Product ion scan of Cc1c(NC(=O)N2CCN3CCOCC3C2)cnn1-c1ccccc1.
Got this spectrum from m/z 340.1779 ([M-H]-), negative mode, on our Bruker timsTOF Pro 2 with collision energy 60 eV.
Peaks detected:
92.0519	6
102.0353	100
116.0497	26
122.0366	33
141.0470	9
143.0613	27
144.0444	10
154.0538	4
155.0612	7
157.0406	12
169.0746	5
171.0565	27
197.0603	5
198.0678	17
Collision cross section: 191.8
